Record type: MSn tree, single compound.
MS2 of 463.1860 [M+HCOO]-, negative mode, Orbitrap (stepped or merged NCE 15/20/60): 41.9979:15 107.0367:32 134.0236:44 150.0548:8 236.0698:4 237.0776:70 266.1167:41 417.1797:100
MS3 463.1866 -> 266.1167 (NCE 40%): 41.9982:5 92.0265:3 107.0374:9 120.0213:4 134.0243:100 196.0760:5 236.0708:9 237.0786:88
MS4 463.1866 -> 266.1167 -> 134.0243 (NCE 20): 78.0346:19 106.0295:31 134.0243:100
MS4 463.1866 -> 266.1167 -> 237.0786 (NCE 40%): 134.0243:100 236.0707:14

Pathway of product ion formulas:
C26H27N2O6- -(C9H11NO4)-> C17H16NO2- -(C10H12)-> C7H4NO2-
C26H27N2O6- -(C9H11NO4)-> C17H16NO2- -(C2H5)-> C15H11NO2-
1. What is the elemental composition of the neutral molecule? C25H26N2O4
2. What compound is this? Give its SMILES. CCOc1ccc(NC(=O)C(Cc2ccccc2)NC(=O)c2ccc(OC)cc2)cc1
